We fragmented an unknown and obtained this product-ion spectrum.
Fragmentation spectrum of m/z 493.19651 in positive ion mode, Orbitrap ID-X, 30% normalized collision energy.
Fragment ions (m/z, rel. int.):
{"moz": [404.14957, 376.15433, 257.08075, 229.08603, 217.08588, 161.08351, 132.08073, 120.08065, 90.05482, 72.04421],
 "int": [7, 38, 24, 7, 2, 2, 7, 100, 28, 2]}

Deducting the [M+H]+ adduct from the precursor gives 493.19651 - 1.0073 = 492.1892 Da.
The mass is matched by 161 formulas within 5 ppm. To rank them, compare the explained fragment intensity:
C27H28N2O7 -0.8 ppm, 100%
C22H29ClN6O5 +0.9 ppm, 100%
C21H29N6O6P +1.2 ppm, 100%
C13H31ClFN10O5P +0.7 ppm, 96%
C17H26F2N8O7 0.0 ppm, 89%
Coverage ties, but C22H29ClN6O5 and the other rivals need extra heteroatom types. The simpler C27H28N2O7 is right (-0.8 ppm; RDBE 15).
Product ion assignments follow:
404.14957 C24H22NO5+, loss of C3H7NO2
376.15433 C23H22NO4+, loss of C4H7NO3
257.08075 C15H13O4+, loss of C12H16N2O3
120.08065 C8H10N+, loss of C19H19NO7; phenylalanine immonium
90.05482 C3H8NO2+, loss of C24H21NO5
Substructure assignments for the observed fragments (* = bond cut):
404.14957 *C(=O)C(Cc1ccccc1)NC(=O)COc1cc(C)cc2oc(=O)c3c(c12)CCC3
376.15433 *C(Cc1ccccc1)NC(=O)COc1cc(C)cc2oc(=O)c3c(c12)CCC3
257.08075 *C(=O)COc1cc(C)cc2oc(=O)c3c(c12)CCC3
120.08065 *NC(*)Cc1ccccc1
Identification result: EiM07-17368 (C27H28N2O7) with SMILES Cc1cc(OCC(=O)NC(Cc2ccccc2)C(=O)NCCC(=O)O)c2c3c(c(=O)oc2c1)CCC3.
